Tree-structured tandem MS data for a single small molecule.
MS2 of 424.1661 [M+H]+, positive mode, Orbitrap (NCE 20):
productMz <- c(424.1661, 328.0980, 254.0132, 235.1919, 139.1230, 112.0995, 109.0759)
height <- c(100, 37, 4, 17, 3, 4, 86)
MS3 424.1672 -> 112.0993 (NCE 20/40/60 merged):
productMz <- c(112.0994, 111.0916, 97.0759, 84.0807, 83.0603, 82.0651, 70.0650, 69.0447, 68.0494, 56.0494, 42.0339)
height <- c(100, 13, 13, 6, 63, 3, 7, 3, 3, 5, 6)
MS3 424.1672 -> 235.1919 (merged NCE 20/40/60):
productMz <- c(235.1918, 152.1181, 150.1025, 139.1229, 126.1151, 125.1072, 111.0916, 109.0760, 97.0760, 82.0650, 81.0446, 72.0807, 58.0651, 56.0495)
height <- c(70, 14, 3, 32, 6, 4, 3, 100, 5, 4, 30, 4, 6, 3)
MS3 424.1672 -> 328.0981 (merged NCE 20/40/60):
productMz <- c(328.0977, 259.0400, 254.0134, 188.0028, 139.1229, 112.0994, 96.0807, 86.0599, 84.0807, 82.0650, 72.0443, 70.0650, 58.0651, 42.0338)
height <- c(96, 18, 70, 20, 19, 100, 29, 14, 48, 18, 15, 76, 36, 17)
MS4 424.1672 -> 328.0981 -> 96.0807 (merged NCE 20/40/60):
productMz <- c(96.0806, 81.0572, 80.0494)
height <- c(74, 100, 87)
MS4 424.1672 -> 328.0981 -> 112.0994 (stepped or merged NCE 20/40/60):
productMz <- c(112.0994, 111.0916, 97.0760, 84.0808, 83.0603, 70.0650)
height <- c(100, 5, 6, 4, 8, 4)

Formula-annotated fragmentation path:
C20H28Cl2N5O+ -(C14H16Cl2N3O)-> C6H12N2+
C20H28Cl2N5O+ -(C7H5Cl2NO)-> C13H23N4+
C20H28Cl2N5O+ -(C5H8N2)-> C15H20Cl2N3O+ -(C9H10Cl2N2O)-> C6H10N+
C20H28Cl2N5O+ -(C5H8N2)-> C15H20Cl2N3O+ -(C9H8Cl2NO)-> C6H12N2+
{"formula": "C20H27Cl2N5O", "smiles": "CCn1ccnc1CN1CCCN(C(C)C(=O)Nc2cccc(Cl)c2Cl)CC1", "name": "N-(2,3-dichlorophenyl)-2-{4-[(1-ethyl-1H-imidazol-2-yl)methyl]-1,4-diazepan-1-yl}propanamide"}
